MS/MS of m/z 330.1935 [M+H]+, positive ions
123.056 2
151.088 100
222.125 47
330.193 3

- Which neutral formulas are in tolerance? C9H25ClFN9O (+2.3 ppm), C17H23N5O2 (+3.2 ppm), C9H28ClN9S (-4.5 ppm), C9H27N7O4S (+5.2 ppm), C10H28FN7S2 (+9.3 ppm); 25 CHNOPSFCl formulas within 10 ppm
- Identify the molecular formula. C17H23N5O2
- What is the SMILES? CCn1nc(C)c(C(=O)N(C)CC(=O)Nc2cc(C)ccn2)c1C
- Which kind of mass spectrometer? Bruker timsTOF Pro 2
- Collision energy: 20 eV
